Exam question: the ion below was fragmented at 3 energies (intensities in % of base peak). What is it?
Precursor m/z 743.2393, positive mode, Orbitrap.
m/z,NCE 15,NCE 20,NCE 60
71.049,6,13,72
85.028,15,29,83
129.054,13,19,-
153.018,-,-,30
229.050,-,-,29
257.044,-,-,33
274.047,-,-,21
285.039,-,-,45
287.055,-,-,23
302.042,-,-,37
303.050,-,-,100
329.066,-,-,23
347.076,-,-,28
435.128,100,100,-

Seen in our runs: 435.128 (C21H23O10+) tops the low-energy scan, 303.050 (C15H11O7+) tops the high-energy scan.
Ionization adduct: [M+H]+. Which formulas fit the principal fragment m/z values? 435.128 C21H23O10+, 347.076 C17H15O8+, 303.050 C15H11O7+, 302.042 C15H10O7+, 274.047 C14H10O6+, 153.018 C7H5O4+, 129.054 C6H9O3+, 85.028 C4H5O2+. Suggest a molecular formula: C33H42O19. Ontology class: Flavonoid glycosides. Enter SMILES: CC1OC(OCC2OC(Oc3c(-c4ccc(OCCO)c(OCCO)c4)oc4cc(OCCO)cc(O)c4c3=O)C(O)C(O)C2O)C(O)C(O)C1O. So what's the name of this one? Troxerutin.
